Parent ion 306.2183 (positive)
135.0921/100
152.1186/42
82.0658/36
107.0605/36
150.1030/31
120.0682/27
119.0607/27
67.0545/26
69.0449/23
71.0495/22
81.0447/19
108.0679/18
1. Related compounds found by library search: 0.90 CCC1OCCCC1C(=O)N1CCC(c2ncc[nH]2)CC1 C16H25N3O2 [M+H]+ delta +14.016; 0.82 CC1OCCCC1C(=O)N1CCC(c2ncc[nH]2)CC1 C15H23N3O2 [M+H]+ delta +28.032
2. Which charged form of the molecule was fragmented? [M+H]+
3. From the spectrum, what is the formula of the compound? C17H27N3O2
4. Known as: 4-(1H-imidazol-2-yl)-1-[2-(propan-2-yl)oxane-3-carbonyl]piperidine
5. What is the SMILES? CC(C)C1OCCCC1C(=O)N1CCC(c2ncc[nH]2)CC1
6. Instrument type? Bruker timsTOF Pro 2
7. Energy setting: 60 eV
8. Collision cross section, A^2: 174.0
